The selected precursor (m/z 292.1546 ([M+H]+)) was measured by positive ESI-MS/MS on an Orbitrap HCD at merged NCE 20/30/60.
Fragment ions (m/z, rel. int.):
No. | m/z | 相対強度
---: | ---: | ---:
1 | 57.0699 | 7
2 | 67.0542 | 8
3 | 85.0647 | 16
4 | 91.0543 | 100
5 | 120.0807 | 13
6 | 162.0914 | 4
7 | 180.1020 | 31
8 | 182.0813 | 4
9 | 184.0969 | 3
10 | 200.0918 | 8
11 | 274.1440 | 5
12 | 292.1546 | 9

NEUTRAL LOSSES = C7H8 (toluene) to 200.0918
FORMULA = C16H21NO4
RDBE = 7
SMILES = O=C(O)CCN(Cc1ccccc1)C(=O)C1CCOCC1
